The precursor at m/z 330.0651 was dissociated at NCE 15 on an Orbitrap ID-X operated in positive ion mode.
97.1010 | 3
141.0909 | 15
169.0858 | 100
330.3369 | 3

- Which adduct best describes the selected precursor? [M+H]+
- Possible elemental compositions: C15H17Cl2NO3 (-2.2 ppm), C9H14F2N3O6P (-3.1 ppm), C8H17Cl2N7OS (-4.3 ppm); 38 CHNOPSFCl formulas within 5 ppm
- Deduce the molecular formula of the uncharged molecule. C15H17Cl2NO3
- Elucidated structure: C(=O)(Nc1cc(Cl)ccc1Cl)C(C)CC1CC(C)OC1=O
